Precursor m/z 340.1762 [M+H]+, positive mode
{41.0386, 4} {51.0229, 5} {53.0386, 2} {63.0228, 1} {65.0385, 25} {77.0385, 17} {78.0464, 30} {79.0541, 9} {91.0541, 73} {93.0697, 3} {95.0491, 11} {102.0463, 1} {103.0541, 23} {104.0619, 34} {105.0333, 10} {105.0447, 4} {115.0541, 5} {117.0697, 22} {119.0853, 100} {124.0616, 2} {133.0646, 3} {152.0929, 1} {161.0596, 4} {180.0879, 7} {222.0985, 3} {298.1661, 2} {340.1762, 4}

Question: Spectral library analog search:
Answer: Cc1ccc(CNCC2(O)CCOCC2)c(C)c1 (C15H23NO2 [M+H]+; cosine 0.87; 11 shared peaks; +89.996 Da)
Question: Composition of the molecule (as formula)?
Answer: C18H21N5O2
Question: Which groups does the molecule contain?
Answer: amide; benzene ring; pyrimidine
Question: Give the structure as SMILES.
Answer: CCc1ccc(CN(C(C)=O)c2nc3nc(C)c(C)c(=O)n3[nH]2)cc1
Question: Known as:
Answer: N-{5,6-DIMETHYL-7-OXO-4H,7H-[1,2,4]TRIAZOLO[1,5-A]PYRIMIDIN-2-YL}-N-[(4-ETHYLPHENYL)METHYL]ACETAMIDE
Question: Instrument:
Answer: Orbitrap ID-X, MSn scans merged into one pseudo-MS2
Question: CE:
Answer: merged NCE 20/30/40/60
